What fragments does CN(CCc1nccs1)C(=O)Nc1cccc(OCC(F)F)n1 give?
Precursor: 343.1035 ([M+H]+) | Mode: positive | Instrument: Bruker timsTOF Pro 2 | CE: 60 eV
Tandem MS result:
* 80.037 -> 93
* 91.029 -> 848
* 93.021 -> 203
* 94.029 -> 381
* 100.022 -> 810
* 108.032 -> 310
* 112.022 -> 80
* 119.024 -> 999
* 126.037 -> 100
* 136.027 -> 225
* 137.035 -> 325
* 158.042 -> 261
* 167.073 -> 132
* 181.041 -> 154
* 196.076 -> 188
* 201.047 -> 244
